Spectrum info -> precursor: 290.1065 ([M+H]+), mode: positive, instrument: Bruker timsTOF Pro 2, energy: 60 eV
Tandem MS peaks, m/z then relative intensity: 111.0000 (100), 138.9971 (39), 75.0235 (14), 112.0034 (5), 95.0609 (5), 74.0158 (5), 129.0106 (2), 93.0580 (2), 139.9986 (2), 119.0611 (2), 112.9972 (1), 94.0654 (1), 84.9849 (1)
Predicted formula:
C15H16ClN3O
Compound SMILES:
Cn1cc(C2CCN(C(=O)c3ccc(Cl)cc3)C2)cn1
